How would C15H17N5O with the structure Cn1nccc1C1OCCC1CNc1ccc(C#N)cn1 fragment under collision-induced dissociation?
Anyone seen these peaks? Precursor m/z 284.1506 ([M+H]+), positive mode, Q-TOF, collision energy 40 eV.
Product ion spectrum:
tall (> 30 %) | 132.0560 [C7H6N3+],153.1030 [C8H13N2O+]
medium (5–30 %) | 94.0655,95.0610 [C5H7N2+],103.0294 [C6H3N2+],105.0459 [C6H5N2+],121.0767 [C7H9N2+],122.0842 [C7H10N2+],123.0921 [C7H11N2+],135.0921 [C8H11N2+]
short (≤ 5 %) | 106.0655 [C7H8N+],107.0606 [C6H7N2+],108.0811,119.0609 [C7H7N2+],165.1025 [C9H13N2O+]
